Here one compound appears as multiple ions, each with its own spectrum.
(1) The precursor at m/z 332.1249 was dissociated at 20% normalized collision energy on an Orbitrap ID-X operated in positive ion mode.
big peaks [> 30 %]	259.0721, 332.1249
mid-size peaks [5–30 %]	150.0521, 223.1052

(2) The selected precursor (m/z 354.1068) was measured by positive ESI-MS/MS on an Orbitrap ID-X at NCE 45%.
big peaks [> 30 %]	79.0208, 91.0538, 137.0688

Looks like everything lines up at 331.1176 from 332.1249 as [M+H]+; 331.1176 from 354.1068 as [M+Na]+ neutral.
{"formula": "C11H20F3N3O3S", "fragments": "from the [M+Na]+ precursor, 137.0688 C5H10N2NaO+", "smiles": "O=S(=O)(C1CN(CC(=O)NCC)CC1C(F)(F)F)N(C)C"}
